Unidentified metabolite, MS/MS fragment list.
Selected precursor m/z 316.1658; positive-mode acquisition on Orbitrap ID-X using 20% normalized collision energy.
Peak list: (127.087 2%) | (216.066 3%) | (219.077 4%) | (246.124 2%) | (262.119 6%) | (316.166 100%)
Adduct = [M+H]+
Formula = C17H21N3O3
Smiles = N1(C(=O)c2cc(-c3ccco3)on2)CCCN(C2CCC2)CC1
Name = (4-cyclobutyl-1,4-diazepan-1-yl)(5-(furan-2-yl)isoxazol-3-yl)methanone
